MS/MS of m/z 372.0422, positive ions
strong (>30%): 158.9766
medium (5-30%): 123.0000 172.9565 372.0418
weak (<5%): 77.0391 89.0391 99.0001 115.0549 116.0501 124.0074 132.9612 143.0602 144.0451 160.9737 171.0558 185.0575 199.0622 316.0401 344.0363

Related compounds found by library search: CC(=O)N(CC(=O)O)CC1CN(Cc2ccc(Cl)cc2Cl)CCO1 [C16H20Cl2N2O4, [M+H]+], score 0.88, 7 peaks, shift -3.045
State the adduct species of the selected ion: [M+H]+
Which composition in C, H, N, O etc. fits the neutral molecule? C17H11Cl2N5O
Peak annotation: 158.9766 C7H5Cl2+; 124.0074 C7H5Cl+; 123.0000 C7H4Cl+; 89.0391 C7H5+
Peaks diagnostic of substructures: 77.0391 = phenyl
Anyone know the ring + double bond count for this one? 14
Connectivity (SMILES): O=c1c2cnn(-c3ccccc3)c2nnn1Cc1cc(Cl)ccc1Cl
Which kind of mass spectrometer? Bruker timsTOF Pro 2
Energy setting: 20/40/60 eV combined
Collision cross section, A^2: 258.8
